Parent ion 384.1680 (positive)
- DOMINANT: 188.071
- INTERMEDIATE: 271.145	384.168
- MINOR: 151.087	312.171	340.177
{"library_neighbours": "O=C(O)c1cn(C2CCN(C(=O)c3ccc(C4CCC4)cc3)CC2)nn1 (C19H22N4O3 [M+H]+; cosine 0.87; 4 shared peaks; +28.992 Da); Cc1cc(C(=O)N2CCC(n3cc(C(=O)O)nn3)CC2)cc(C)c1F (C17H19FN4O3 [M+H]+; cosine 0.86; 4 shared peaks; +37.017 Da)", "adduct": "[M+H]+", "formula": "C19H21N5O4", "groups": "carboxylic acid; amide; lactam; benzene ring; piperidine", "smiles": "O=C(O)c1cn(C2CCCN(C(=O)c3ccc(N4CCCC4=O)cc3)C2)nn1", "instrument": "Bruker timsTOF Pro 2", "collision_energy": "20 eV", "ccs": "179.8"}
